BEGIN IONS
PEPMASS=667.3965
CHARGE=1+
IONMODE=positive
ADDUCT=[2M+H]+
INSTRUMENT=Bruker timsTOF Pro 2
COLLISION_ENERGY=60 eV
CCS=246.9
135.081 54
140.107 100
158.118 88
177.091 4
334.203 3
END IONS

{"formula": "C19H27NO4", "rdbe": "7", "groups": "carboxylic acid; amide; methoxy; benzene ring; piperidine", "smiles": "COc1cccc(C(C)CC(=O)N2CCCCC2CCC(=O)O)c1"}
